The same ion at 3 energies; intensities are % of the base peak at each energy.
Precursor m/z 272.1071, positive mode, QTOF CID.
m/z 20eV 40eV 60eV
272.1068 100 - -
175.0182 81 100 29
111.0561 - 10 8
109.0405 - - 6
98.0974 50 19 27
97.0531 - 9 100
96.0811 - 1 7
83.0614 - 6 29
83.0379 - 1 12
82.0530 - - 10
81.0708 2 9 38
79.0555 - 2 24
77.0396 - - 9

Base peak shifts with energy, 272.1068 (C11H18N3O3S+) first, then 97.0531 (C5H7NO+) at the top of the ramp.
{"adduct": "[M+H]+", "fragments": "175.0182 C5H7N2O3S+; 98.0974 C6H12N+; 97.0531 C5H7NO+; 83.0614 C4H7N2+; 83.0379 C4H5NO+; 82.0530 C4H6N2+; 81.0708 C6H9+; 79.0555 C6H7+", "formula": "C11H17N3O3S", "smiles": "Cc1ncoc1CNS(=O)(=O)N1CC2CCC1C2"}
